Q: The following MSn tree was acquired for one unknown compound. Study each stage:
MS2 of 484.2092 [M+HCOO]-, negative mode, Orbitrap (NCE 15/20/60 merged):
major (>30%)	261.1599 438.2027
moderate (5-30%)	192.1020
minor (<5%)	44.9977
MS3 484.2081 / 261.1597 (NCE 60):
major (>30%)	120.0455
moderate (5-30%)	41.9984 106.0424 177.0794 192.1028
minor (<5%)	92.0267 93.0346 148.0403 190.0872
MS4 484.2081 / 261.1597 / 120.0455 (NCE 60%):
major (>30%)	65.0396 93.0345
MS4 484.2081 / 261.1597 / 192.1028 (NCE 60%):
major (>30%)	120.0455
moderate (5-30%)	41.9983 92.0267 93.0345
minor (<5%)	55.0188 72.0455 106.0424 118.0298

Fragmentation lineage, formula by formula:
C25H30N3O7-, minus C10H9NO5 gives C15H21N2O2-, minus C8H15NO gives C7H6NO-
C25H30N3O7-, minus C10H9NO5 gives C15H21N2O2-, minus C4H7N gives C11H14NO2-
FORMULA	C24H29N3O5
SMILES	COc1cccc(CNC(=O)C2(C)CCCN(C(=O)Nc3ccc4c(c3)OCCO4)C2)c1
NAME	N1-(2,3-DIHYDRO-1,4-BENZODIOXIN-6-YL)-N3-[(3-METHOXYPHENYL)METHYL]-3-METHYLPIPERIDINE-1,3-DICARBOXAMIDE
